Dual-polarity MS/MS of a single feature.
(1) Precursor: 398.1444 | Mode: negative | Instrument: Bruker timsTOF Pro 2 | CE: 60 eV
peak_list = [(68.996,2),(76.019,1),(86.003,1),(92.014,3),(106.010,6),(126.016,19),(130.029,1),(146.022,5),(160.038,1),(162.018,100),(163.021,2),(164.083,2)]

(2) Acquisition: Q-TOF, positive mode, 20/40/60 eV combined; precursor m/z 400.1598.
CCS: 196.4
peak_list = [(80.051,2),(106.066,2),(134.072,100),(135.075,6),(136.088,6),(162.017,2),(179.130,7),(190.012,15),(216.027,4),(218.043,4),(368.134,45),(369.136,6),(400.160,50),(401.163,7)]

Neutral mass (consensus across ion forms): 399.1517 from 398.1444 as [M-H]-, 399.1525 from 400.1598 as [M+H]+
formula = C17H20F3N5O3
fragments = from the [M-H]- precursor, 162.018 C6H3F3NO-; 146.022 C6H3F3N-; 126.016 C6H2F2N-
smiles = CCOc1nc(C(F)(F)F)ccc1C(=O)NC1CCc2nc(COC)nn2C1
